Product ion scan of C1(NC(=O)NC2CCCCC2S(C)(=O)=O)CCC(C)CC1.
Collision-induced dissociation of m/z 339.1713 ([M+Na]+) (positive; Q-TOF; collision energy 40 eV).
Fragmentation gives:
m/z & Height & assignment \\
81.070 & 20 & C6H9+ \\
98.097 & 100 & C6H12N+ \\
141.103 & 14 & C7H13N2O+ \\
157.134 & 51 & C8H17N2O+ \\
226.050 & 17 &  \\
237.197 & 67 & C14H25N2O+ \\
259.179 & 14 & C14H24N2NaO+ \\
339.171 & 52 & C15H28N2NaO3S+ \\
Collision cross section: 185.6
